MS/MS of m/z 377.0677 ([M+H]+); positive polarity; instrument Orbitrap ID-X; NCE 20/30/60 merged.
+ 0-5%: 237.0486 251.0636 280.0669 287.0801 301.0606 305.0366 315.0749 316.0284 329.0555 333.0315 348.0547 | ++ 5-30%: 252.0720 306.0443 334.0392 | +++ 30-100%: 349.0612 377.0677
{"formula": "C17H11F3N4OS", "precursor_ion": "C17H12F3N4OS+", "groups": "benzene ring, pyridine, thiophene, trifluoromethyl", "smiles": "Cc1cc(C)c2c(n1)sc1c(=O)n(-c3cccc(C(F)(F)F)c3)nnc12"}
